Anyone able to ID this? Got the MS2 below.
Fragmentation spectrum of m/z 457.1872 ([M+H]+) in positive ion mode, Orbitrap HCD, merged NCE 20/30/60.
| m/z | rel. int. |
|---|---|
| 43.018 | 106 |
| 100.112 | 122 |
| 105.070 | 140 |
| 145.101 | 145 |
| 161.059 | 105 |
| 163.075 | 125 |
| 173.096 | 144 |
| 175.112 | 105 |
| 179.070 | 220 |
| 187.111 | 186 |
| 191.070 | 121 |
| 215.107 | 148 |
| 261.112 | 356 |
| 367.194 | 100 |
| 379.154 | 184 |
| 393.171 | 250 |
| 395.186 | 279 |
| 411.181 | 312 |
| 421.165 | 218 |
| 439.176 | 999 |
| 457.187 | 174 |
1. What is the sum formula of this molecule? C25H28O8
2. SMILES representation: C=C1C2(C)CC3C4(C)OC(C5OC56C4=CC(=O)OC6(C)C)C3(C)C13C(=O)OC(C)C3(O)C2=O
